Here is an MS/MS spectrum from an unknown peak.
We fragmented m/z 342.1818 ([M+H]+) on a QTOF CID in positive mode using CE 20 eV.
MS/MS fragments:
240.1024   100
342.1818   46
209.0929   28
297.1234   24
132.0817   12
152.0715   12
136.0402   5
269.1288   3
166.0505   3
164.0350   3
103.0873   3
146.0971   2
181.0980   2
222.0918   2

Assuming [M+H]+, subtracting the adduct gives 342.1818 - 1.0073 = 341.1745 Da for the neutral.
40 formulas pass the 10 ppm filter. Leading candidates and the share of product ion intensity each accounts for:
C12H23N9OS -0.3 ppm, 99%
C19H23N3O3 +1.7 ppm, 100%
C13H24N7O2P +4.7 ppm, 100%
C12H20FN9O2 +6.2 ppm, 100%
Rather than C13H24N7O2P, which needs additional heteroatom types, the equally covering C19H23N3O3 is selected (+1.7 ppm, RDBE 10).
Top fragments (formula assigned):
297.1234 C17H17N2O3+, loss of dimethylamine or ethylamine (C2H7N)
269.1288 C16H17N2O2+, loss of C3H7NO
240.1024 C15H14NO2+, loss of C4H10N2O
209.0929 C10H13N2O3+, loss of C9H11N
152.0715 C8H10NO2+, loss of C11H14N2O
136.0402 C7H6NO2+, loss of C12H18N2O
132.0817 C9H10N+, loss of C10H14N2O3
Cleaved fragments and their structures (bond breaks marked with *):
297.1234 *C(=O)CNC(=O)c1ccoc1CN1c2ccccc2CC1C
269.1288 *CNC(=O)c1ccoc1CN1c2ccccc2CC1C
240.1024 *C(=O)c1ccoc1CN1c2ccccc2CC1C
209.0929 *Cc1occc1C(=O)NCC(=O)NCC
Identified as CCNC(=O)CNC(=O)c1ccoc1CN1c2ccccc2CC1C (molecular formula C19H23N3O3).
